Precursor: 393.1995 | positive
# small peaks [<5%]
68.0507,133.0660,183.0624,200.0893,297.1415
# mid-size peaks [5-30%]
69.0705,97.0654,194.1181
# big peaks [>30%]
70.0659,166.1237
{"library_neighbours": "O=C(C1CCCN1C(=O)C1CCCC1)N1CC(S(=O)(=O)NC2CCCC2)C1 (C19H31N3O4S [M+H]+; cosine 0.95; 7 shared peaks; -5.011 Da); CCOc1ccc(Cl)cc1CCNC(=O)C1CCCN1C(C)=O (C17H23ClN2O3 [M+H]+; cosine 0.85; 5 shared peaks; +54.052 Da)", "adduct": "[M+H]+", "candidate_formulas": "C23H30ClFO2 (+1.0 ppm), C21H26F2N2O3 (+2.7 ppm), C19H23F3N6 (-3.6 ppm); 86 CHNOPSFCl formulas within 10 ppm", "formula": "C21H26F2N2O3", "rdbe": "9", "smiles": "C1CCCC1C(=O)N1CCCC1C(=O)NC1CC1c1ccc(OC(F)F)cc1", "name": "1-cyclopentanecarbonyl-N-[(1R,2S)-2-[4-(difluoromethoxy)phenyl]cyclopropyl]pyrrolidine-2-carboxamide", "instrument": "Bruker timsTOF Pro 2", "collision_energy": "40 eV", "ccs": "205.2"}
